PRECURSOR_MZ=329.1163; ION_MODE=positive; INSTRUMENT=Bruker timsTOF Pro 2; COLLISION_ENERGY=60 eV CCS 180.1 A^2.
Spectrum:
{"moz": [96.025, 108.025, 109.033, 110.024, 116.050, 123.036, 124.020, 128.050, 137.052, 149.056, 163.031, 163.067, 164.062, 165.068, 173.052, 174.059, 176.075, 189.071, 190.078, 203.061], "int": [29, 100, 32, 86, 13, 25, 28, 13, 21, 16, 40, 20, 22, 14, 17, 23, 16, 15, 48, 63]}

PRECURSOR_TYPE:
[M+H]+
Molecular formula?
C15H13FN6O2
Annotated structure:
Cc1cc(C(=O)Nc2ccc(F)c(-n3nnnc3C3CC3)c2)no1
